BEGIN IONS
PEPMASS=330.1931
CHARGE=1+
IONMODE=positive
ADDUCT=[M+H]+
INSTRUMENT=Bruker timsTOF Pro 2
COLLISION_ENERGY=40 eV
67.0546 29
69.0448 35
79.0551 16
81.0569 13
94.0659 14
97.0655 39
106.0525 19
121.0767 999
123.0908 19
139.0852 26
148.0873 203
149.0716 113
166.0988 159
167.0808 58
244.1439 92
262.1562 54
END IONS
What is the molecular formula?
C17H23N5O2
Top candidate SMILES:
CN(C)c1ccnc(C(=O)NC2CC(Cn3ccnc3)CC2O)c1
